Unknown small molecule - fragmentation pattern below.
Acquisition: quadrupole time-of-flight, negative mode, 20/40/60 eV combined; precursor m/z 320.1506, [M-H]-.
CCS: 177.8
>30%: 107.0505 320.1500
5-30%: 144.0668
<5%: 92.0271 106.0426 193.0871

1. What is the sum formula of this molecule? C17H23NO5
2. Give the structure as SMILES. Cc1cccc(OCCCC(=O)N2CCOC(CC(=O)O)C2)c1
3. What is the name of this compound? 2-{4-[4-(3-methylphenoxy)butanoyl]morpholin-2-yl}acetic acid
